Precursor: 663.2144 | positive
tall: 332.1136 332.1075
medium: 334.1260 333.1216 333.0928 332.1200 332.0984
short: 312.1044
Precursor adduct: [2M+H]+
Molecular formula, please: C16H12F3N5
Note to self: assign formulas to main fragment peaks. 332.1136 C16H13F3N5+; 312.1044 C16H12F2N5+
Report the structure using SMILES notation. N#Cc1cc(C(F)(F)F)ccc1NCCc1nnc2ccccn12
Compound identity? 2-[(2-{[1,2,4]triazolo[4,3-a]pyridin-3-yl}ethyl)amino]-5-(trifluoromethyl)benzonitrile
Instrument: Bruker timsTOF Pro 2
Energy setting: 20 eV
Collision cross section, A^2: 233.8
